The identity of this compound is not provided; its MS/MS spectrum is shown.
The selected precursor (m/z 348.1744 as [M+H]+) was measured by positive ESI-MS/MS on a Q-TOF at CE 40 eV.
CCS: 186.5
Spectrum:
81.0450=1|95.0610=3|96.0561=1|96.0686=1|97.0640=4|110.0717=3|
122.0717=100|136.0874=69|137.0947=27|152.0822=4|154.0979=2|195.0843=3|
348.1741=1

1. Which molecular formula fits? C18H25N3O2S
2. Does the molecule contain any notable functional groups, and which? benzene ring
3. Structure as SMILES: Cc1ccc(C(C)(C)C)cc1S(=O)(=O)Cc1nnc(C)n1C1CC1
